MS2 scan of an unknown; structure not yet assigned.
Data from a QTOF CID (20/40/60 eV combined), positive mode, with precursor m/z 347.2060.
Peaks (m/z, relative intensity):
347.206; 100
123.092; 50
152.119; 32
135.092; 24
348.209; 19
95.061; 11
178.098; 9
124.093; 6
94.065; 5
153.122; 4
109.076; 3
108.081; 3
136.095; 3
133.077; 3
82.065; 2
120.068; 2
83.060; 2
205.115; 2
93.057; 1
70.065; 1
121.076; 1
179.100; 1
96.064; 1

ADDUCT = [M+H]+
FORMULA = C16H25F3N4O
SMILES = Cn1cc(C2CCN(C(=O)NC(CC(C)(C)C)C(F)(F)F)C2)cn1
